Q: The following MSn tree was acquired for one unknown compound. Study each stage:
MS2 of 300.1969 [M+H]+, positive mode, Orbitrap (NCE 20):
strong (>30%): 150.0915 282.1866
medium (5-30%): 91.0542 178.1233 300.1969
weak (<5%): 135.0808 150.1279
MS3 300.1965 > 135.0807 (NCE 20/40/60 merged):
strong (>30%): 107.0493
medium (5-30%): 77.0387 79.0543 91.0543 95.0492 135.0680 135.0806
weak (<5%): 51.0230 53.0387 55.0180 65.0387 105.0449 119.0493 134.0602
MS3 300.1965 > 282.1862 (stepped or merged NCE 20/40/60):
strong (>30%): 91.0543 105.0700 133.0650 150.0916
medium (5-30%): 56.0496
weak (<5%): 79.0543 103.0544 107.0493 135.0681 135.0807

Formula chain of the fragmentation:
C19H26NO2+ -(C10H15NO)-> C9H11O+
C19H26NO2+ -(H2O)-> C19H24NO+
1. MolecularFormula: C19H25NO2
2. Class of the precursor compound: Phenylpropanes
3. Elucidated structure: CC(CCc1ccccc1)NC(C)C(O)c1ccc(O)cc1
4. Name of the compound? Lopac-N-153
